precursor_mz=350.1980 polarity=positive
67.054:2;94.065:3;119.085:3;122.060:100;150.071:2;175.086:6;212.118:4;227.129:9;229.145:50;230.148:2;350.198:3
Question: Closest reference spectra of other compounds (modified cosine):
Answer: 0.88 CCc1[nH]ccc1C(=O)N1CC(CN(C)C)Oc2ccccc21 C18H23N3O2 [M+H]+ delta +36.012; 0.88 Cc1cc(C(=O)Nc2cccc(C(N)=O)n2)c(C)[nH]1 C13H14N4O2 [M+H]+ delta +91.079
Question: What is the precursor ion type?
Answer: [M+H]+
Question: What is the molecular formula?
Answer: C20H23N5O
Question: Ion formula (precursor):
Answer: C20H24N5O+
Question: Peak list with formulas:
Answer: 229.145 C13H17N4+, 227.129 C13H15N4+, 122.060 C7H8NO+
Question: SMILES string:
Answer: c1(-c2n[nH]c(C3CCN(C(=O)c4cc(C)[nH]c4C)CC3)n2)ccccc1
Question: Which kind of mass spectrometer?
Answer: Orbitrap ID-X
Question: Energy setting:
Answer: NCE 20/30/60 merged
